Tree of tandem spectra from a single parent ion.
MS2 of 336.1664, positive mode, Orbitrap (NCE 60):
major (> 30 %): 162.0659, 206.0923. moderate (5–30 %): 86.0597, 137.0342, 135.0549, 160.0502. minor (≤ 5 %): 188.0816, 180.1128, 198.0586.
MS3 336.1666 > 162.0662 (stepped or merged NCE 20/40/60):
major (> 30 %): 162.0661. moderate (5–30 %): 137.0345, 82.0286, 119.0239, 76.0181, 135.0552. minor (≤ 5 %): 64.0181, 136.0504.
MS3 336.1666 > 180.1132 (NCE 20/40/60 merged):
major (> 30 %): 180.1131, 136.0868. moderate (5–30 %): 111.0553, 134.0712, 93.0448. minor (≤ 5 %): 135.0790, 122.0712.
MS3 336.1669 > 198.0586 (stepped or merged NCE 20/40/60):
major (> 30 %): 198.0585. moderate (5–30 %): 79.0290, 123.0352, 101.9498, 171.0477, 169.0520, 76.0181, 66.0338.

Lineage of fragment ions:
C15H22N5O4+ -(C7H14N2O3)-> C8H8N3O+
C15H22N5O4+ -(C6H8N2O3)-> C9H14N3O+
1. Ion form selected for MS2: [M+H]+
2. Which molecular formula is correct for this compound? C15H21N5O4
3. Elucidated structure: NC(=O)C1CN(C(=O)Nc2ccc(N3CCOCC3)nc2)CCO1
4. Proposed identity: N4-[6-(morpholin-4-yl)pyridin-3-yl]morpholine-2,4-dicarboxamide
